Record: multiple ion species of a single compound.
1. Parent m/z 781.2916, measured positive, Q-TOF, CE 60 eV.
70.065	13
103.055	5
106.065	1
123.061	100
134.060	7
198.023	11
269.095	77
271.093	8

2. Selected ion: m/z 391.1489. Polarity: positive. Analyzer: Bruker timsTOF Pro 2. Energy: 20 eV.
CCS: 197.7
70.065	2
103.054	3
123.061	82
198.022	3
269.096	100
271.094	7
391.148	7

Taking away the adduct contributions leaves 390.1422 from 781.2916 as [2M+H]+, 390.1416 from 391.1489 as [M+H]+.
Which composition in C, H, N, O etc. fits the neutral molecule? C20H23FN2O3S
Product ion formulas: from the [M+H]+ precursor, 123.061 C8H8F+
Suggested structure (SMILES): c1(C(=O)NC(C)c2ccc(F)cc2)cc(S(=O)(=O)N2CCCC2)ccc1C
